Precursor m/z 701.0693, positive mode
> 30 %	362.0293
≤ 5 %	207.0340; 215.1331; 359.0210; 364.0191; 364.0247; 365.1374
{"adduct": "[2M+Na]+", "formula": "C15H14FNO3S2", "precursor_ion": "C30H28F2N2NaO6S4+", "instrument": "Bruker timsTOF Pro 2", "collision_energy": "40 eV", "ccs": "247.6"}
